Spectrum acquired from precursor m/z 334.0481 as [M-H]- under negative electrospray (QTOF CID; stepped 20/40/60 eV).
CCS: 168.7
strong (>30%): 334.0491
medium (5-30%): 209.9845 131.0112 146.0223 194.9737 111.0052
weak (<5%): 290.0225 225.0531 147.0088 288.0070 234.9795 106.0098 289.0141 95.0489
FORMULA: C12H12F3N3O3S
SMILES: c1(S(=O)(=O)Nc2cc(C)n(CCO)n2)cc(F)c(F)c(F)c1
NAME: 3,4,5-trifluoro-N-[1-(2-hydroxyethyl)-5-methyl-1H-pyrazol-3-yl]benzene-1-sulfonamide
